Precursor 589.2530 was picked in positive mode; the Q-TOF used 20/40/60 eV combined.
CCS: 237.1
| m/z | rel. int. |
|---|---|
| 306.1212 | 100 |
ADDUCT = [2M+Na]+
FORMULA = C16H17N3O2
FRAGMENTS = 306.1212 C16H17N3NaO2+
